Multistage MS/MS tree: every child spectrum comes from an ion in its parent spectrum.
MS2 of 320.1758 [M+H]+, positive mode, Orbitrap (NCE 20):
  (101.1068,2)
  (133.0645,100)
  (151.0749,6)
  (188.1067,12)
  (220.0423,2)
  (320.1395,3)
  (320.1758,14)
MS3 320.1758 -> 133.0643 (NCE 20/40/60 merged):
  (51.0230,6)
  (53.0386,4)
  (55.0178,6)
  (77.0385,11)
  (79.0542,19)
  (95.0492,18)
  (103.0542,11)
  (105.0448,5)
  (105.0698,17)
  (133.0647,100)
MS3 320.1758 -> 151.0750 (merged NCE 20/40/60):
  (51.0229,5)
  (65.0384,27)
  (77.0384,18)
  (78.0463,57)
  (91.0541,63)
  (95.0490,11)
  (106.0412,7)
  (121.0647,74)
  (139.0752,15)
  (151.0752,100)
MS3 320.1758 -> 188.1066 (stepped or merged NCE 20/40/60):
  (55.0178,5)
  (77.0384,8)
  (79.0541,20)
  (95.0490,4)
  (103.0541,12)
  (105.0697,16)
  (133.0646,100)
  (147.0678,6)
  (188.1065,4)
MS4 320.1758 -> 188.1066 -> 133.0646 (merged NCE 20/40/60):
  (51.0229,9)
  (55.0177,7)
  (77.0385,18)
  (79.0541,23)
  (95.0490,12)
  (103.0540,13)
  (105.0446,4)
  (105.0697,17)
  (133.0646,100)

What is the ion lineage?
C20H22N3O+ -(C11H13N3)-> C9H9O+
C20H22N3O+ -(C8H8N2)-> C12H14NO+ -(C3H5N)-> C9H9O+
Q: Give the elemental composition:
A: C20H21N3O
Q: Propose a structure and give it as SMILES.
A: Cc1nc2ccccc2n1C1CN(Cc2ccc3c(c2)CCO3)C1
